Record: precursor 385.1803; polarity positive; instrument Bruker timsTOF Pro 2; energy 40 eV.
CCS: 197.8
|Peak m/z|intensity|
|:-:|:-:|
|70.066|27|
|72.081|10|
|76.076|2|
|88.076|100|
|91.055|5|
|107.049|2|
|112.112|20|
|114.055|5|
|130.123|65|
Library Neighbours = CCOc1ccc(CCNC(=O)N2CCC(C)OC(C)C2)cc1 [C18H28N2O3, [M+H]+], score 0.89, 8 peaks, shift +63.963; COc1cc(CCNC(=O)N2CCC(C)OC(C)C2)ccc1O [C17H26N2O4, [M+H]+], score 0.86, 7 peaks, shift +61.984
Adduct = [M+H]+
Candidate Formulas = C11H28N8O3S2 (+1.2 ppm), C18H28N2O5S (+2.9 ppm), C14H28N2O10 (-3.6 ppm), C11H23ClF2N10O (+4.5 ppm); 89 CHNOPSFCl formulas within 10 ppm
Formula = C18H28N2O5S
Groups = sulfone, methoxy, urea, benzene ring
Smiles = COCCS(=O)(=O)c1ccc(CNC(=O)N2CCC(C)OC(C)C2)cc1
